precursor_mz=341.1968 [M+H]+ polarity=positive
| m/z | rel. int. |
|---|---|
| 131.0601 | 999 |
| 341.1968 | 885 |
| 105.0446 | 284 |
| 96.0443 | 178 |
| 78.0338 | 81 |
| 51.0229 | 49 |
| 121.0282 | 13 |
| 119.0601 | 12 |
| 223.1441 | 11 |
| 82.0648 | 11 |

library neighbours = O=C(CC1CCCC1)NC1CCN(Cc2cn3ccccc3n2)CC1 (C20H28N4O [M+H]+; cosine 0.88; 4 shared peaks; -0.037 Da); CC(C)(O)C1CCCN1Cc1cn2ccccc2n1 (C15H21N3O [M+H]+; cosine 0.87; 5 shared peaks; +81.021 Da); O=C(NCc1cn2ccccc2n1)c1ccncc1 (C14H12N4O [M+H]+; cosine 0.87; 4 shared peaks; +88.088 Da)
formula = C19H24N4O2
fragments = 131.0601 C8H7N2+; 96.0443 C5H6NO+; 78.0338 C5H4N+; 51.0229 C4H3+
smiles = CN1CC2(CC3CCC(C2)N3Cc2cn3ccccc3n2)OCC1=O
instrument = Orbitrap ID-X, MSn scans merged into one pseudo-MS2
collision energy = NCE 20/40/45/60 merged
